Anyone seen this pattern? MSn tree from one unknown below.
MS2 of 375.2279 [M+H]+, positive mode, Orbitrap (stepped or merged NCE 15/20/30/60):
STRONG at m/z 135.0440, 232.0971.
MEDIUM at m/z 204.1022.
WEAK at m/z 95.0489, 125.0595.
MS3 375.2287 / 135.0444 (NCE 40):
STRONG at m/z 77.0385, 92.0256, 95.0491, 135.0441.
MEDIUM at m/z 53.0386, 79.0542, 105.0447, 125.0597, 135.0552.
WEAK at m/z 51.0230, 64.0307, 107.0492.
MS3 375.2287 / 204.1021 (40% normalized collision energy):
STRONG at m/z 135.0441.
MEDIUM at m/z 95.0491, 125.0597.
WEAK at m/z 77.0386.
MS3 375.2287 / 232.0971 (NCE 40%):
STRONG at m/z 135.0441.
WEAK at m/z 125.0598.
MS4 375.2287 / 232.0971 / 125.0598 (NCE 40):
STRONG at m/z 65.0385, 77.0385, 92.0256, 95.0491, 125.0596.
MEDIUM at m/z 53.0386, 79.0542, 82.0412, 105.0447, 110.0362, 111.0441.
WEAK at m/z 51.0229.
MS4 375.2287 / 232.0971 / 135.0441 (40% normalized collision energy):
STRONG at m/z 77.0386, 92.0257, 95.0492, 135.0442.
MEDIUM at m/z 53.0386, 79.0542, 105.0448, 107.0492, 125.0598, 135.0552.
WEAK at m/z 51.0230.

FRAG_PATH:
C21H31N2O4+, minus C13H24N2O2 gives C8H7O2+
C21H31N2O4+, minus C9H17NO2 gives C12H14NO2+
C21H31N2O4+, minus C8H17NO gives C13H14NO3+, minus C6H5NO gives C7H9O2+
C21H31N2O4+, minus C8H17NO gives C13H14NO3+, minus C5H7NO gives C8H7O2+
Q: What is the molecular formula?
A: C21H30N2O4
Q: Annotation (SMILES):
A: COc1ccc(C(=O)N2CCCC2C(=O)NCC2CCOC2C(C)C)cc1
